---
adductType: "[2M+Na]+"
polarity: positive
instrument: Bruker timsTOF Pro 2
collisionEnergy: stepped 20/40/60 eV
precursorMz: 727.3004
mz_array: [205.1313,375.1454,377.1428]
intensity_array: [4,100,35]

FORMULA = C18H25ClN2O3
SMILES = CC(C)CNC(=O)C1CCCN(C(=O)COc2ccc(Cl)cc2)C1
